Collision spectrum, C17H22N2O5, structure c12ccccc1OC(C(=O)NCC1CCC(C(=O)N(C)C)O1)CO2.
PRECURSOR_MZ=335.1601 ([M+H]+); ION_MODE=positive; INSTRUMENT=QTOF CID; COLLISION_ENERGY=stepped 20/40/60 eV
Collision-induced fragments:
[72.0451,18]  [82.0658,6]  [83.0499,4]  [100.0762,6]  [102.0556,9]  [107.0496,7]  [110.0606,6]  [110.0970,8]  [126.0919,4]  [135.0445,37]  [138.0918,20]  [156.1024,53]  [262.1079,19]  [317.1505,11]  [335.1611,100].
CCS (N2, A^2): 177.6
